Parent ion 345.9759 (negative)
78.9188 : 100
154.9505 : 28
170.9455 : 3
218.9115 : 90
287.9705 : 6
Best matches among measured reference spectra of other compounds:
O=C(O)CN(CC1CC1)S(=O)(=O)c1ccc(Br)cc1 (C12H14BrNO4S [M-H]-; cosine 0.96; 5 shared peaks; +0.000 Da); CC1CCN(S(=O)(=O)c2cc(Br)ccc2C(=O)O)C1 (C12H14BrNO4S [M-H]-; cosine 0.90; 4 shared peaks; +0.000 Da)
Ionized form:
[M-H]-
Neutral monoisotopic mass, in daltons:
346.9827
Empirical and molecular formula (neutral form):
C12H14BrNO4S
Identified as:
2-[N-(cyclopropylmethyl)-3-bromobenzenesulfonamido]acetic acid
Output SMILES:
O=C(O)CN(CC1CC1)S(=O)(=O)c1cccc(Br)c1
Which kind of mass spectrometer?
Bruker timsTOF Pro 2
Which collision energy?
40 eV
CCS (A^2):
168.6
